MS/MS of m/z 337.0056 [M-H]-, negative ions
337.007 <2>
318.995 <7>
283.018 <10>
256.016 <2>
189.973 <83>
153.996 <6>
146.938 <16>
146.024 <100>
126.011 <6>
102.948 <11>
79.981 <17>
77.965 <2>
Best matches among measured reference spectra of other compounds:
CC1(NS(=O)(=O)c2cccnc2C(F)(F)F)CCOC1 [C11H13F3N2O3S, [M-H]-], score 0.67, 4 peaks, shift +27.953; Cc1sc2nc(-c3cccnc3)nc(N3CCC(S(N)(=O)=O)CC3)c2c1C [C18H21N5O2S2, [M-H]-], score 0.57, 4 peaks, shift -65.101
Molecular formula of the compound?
C14H11ClN2O4S
For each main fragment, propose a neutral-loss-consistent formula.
189.973 C6H5ClNO2S-, 146.024 C8H4NO2-, 79.981 H2NO2S-
double_bond_equivalents:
10
Please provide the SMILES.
NS(=O)(=O)c1cc(C2(O)NC(=O)c3ccccc32)ccc1Cl
Compound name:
chlorthalidone
Instrument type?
Orbitrap ID-X
Energy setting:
30% (normalized)
